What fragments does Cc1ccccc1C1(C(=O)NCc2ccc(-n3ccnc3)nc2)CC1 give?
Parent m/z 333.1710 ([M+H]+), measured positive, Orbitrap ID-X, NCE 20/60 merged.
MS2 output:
peaks <- data.frame(mz = c(81.0696, 91.0540, 131.0603, 131.0854, 158.0712, 159.0791, 288.1009, 333.1709),
  rel_int = c(0.10, 0.11, 0.09, 0.30, 0.20, 0.60, 0.10, 1.00))
